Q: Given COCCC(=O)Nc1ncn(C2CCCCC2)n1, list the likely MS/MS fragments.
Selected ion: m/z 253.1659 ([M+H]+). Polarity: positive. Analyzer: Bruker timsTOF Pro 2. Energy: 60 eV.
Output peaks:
Strong	85.051
Medium	97.051	111.031
Weak	86.048	121.051
